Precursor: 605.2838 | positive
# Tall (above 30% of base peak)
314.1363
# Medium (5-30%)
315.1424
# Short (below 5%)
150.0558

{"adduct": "[2M+Na]+", "formula": "C16H21NO4", "smiles": "c1c(C)ccc(C)c1OCC(=O)N1CCC(C(=O)O)CC1", "instrument": "Bruker timsTOF Pro 2", "collision_energy": "20/40/60 eV combined", "ccs": "247.2"}
